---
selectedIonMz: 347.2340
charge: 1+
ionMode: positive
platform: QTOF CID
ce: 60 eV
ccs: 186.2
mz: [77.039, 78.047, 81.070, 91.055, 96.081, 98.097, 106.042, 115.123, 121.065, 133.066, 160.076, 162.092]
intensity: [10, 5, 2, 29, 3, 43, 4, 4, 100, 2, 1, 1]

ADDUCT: [M+H]+
NEUTRAL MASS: 346.2256
FORMULA: C20H30N2O3
DIAGNOSTIC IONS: 91.055 = benzyl/tropylium; 77.039 = phenyl
GROUPS: amide; methoxy; benzene ring; piperidine
SMILES: COc1cccc(CC(=O)N2CCCC(CNC(=O)C(C)(C)C)C2)c1
NAME: N-({1-[2-(3-methoxyphenyl)acetyl]piperidin-3-yl}methyl)-2,2-dimethylpropanamide
